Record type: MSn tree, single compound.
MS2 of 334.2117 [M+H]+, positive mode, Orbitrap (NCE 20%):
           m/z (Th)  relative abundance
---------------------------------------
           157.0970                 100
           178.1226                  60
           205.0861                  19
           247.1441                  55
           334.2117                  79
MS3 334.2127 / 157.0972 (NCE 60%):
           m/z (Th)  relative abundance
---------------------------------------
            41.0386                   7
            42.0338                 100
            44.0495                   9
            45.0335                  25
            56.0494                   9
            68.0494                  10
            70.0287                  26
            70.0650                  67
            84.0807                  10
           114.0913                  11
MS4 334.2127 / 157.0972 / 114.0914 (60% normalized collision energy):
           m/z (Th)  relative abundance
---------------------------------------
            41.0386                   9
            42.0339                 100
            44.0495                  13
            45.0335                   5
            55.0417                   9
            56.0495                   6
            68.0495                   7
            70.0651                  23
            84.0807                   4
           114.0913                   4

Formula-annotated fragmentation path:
C18H28N3O3+, minus C11H15NO gives C7H13N2O2+, minus CHNO gives C6H12NO+
Q: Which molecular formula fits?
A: C18H27N3O3
Q: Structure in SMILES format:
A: O=C(NCCN1CCOCC1)N1CCCOC(c2ccccc2)C1
